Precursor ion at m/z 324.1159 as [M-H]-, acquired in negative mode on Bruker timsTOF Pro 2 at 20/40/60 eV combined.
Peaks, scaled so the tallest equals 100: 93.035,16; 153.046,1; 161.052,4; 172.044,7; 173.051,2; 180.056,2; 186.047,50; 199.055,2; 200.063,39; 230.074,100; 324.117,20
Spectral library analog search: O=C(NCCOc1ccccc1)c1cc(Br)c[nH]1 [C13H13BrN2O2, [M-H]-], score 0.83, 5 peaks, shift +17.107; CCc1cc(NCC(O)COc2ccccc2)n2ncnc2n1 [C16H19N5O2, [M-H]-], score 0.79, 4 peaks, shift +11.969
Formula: C18H16FN3O2
Which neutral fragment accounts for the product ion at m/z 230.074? C6H6O
Connectivity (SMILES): c1cc(-c2n[nH]cc2C(=O)NCCOc2ccccc2)ccc1F
